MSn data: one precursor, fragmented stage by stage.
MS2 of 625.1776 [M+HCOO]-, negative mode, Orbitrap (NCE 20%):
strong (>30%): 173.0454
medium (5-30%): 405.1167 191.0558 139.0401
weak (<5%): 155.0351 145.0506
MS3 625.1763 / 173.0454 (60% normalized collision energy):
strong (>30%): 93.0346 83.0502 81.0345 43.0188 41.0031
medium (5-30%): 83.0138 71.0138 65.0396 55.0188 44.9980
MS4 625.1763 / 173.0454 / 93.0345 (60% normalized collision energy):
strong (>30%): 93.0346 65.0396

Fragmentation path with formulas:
C28H33O16-, minus C21H24O11 gives C7H9O5-, minus CH4O4 gives C6H5O-
Q: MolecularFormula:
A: C27H32O14
Q: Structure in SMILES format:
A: O=C(OCC1OC(Oc2ccc(O)cc2COC(=O)C2(O)C(O)CCC(O)C2O)C(O)C(O)C1O)c1ccccc1
